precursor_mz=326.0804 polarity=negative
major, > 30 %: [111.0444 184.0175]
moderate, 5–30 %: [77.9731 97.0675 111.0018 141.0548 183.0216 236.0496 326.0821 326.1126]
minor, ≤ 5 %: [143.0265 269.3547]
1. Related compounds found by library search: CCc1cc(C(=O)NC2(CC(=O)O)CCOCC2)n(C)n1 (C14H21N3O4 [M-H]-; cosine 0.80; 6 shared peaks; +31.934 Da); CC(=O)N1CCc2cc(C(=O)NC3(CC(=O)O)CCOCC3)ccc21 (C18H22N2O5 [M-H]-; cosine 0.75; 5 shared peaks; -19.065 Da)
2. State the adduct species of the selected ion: [M-H]-
3. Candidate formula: C15H18ClNO5
4. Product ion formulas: 236.0496 C12H11ClNO2-, 184.0175 C8H7ClNO2-, 143.0265 C7H8ClO-, 141.0548 C7H9O3-, 111.0444 C6H7O2-, 111.0018 C6H4Cl-, 97.0675 C6H9O-
5. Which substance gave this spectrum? 2-[4-(2-chloro-4-methoxybenzamido)oxan-4-yl]acetic acid
6. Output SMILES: COc1ccc(C(=O)NC2(CC(=O)O)CCOCC2)c(Cl)c1
7. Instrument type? Bruker timsTOF Pro 2
8. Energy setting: 40 eV
9. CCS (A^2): 179.2
